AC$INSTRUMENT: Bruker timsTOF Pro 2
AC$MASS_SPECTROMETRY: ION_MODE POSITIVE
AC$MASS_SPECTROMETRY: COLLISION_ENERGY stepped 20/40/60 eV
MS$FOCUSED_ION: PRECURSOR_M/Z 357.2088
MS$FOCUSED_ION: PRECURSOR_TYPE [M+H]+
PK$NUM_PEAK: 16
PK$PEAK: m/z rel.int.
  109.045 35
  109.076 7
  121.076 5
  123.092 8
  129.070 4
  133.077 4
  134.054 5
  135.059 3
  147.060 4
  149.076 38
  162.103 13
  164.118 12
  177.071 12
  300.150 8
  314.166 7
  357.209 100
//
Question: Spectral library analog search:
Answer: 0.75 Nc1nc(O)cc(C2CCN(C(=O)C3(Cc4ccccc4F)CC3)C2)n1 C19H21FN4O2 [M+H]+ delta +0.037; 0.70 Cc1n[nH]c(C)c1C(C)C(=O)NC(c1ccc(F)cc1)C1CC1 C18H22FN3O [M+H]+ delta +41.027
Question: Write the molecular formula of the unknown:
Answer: C20H25FN4O
Question: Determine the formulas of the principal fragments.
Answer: 162.103 C9H12N3+; 149.076 C10H10F+; 109.045 C7H6F+
Question: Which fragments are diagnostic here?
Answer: 109.045 = fluorobenzyl
Question: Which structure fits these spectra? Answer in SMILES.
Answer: CN1CC(NC(=O)C2(Cc3ccccc3F)CC2)C(c2cncn2C)C1
